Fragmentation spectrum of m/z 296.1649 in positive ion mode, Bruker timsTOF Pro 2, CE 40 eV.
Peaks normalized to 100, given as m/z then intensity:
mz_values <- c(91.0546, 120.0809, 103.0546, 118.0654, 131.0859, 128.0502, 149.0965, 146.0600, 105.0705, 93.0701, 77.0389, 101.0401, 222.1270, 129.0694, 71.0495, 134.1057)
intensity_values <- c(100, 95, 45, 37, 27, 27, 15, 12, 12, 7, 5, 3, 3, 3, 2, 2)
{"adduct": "[M+H-CH3OH]+", "formula": "C20H25NO3", "smiles": "COC(CNC(=O)C(C)(O)C(C)c1ccccc1)c1ccccc1"}
